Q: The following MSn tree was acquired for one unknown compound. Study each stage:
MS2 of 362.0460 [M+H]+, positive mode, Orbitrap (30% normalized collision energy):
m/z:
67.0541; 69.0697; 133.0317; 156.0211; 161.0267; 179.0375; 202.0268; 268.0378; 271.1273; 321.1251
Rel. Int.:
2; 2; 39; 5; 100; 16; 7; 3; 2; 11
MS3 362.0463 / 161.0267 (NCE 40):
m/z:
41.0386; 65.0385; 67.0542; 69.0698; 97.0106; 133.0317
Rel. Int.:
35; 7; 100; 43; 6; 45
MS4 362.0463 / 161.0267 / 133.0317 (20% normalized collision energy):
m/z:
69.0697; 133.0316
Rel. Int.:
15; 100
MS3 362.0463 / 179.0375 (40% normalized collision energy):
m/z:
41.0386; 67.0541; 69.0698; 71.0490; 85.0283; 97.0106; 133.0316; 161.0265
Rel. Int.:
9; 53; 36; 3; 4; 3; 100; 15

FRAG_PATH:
C14H17ClNO6S+, minus C8H8ClNO3 gives C6H9O3S+, minus CO gives C5H9O2S+
1. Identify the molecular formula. C14H16ClNO6S
2. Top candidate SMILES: O=C(O)COc1ccc(NC(=O)CC2CCS(=O)(=O)C2)cc1Cl
